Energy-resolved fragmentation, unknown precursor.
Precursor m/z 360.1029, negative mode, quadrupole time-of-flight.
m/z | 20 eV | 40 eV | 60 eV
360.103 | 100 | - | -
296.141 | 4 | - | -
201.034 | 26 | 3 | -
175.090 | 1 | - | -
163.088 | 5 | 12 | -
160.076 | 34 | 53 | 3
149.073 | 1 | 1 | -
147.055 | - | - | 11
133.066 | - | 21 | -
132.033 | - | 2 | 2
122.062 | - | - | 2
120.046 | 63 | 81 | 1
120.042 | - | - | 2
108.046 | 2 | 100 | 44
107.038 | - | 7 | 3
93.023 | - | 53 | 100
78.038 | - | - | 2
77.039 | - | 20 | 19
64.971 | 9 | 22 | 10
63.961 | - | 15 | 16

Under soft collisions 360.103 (C17H18N3O4S-) leads; under hard collisions 93.023 (C5H3NO-) leads.
Adduct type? [M-H]-
Note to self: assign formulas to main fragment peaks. 160.076 C10H10NO-; 133.066 C9H9O-; 120.046 C7H6NO-; 108.046 C6H6NO-; 93.023 C5H3NO-; 77.039 C6H5-; 64.971 HO2S-; 63.961 O2S-
Top-ranked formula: C17H19N3O4S
What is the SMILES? c1(CNS(=O)(=O)C2CN(C(=O)c3ccccc3)C2)ccnc(OC)c1
Title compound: 1-benzoyl-N-[(2-methoxypyridin-4-yl)methyl]azetidine-3-sulfonamide
